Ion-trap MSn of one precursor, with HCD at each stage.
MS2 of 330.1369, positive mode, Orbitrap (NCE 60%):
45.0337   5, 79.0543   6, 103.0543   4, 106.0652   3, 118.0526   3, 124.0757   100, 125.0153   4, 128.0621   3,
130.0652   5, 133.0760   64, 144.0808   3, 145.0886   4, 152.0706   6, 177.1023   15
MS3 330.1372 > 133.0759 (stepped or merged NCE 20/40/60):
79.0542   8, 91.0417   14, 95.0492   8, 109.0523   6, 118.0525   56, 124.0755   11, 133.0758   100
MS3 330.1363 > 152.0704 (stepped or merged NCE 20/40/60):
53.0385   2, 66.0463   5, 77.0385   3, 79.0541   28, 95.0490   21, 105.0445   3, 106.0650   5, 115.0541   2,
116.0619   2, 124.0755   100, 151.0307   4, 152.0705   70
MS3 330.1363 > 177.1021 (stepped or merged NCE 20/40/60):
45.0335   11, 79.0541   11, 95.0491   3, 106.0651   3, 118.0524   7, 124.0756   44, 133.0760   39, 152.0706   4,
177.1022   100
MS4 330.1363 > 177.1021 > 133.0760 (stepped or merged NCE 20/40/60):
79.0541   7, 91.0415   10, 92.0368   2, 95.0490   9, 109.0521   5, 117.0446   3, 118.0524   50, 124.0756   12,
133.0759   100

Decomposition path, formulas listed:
C18H21ClN3O+ -(C10H12ClNO)-> C8H9N2+
C18H21ClN3O+ -(C8H8ClN)-> C10H13N2O+ -(C2H4O)-> C8H9N2+
{"adduct": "[M+H]+", "formula": "C18H20ClN3O", "smiles": "O=C(c1cc(CC)ccn1)N1CCNC(c2ccc(Cl)cc2)C1"}
